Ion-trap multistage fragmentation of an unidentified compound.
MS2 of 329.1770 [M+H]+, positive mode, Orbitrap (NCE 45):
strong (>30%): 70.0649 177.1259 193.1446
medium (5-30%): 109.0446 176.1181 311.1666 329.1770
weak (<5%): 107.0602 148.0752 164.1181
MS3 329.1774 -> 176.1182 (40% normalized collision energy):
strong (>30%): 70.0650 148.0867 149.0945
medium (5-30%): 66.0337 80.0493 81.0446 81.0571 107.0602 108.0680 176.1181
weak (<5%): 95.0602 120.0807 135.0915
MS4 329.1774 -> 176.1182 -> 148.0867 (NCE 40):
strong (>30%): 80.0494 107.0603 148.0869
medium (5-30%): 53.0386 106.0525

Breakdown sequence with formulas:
C18H22FN4O+ -(C8H8FNO)-> C10H14N3+ -(C2H4)-> C8H10N3+
Which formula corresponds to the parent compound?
C18H21FN4O
Any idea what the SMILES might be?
Cc1cc(N2CCCC2)nc(CNC(=O)Cc2ccc(F)cc2)n1
